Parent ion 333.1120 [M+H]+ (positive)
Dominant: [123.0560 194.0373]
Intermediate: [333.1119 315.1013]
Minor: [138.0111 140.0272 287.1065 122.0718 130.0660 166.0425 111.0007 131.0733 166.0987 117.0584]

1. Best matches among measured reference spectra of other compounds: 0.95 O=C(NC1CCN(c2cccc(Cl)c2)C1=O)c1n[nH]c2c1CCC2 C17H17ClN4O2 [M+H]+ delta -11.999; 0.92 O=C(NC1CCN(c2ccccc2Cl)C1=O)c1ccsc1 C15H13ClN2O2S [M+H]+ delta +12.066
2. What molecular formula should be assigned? C16H17ClN4O2
3. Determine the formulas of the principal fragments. 315.1013 C16H16ClN4O+, 194.0373 C10H9ClNO+, 140.0272 C7H7ClN+, 138.0111 C7H5ClN+, 123.0560 C6H7N2O+
4. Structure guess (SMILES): Cc1cc(C(=O)NC2CCN(c3ccc(Cl)cc3)C2=O)nn1C
5. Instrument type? Bruker timsTOF Pro 2
6. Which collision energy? 20/40/60 eV combined
7. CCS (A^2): 182.2
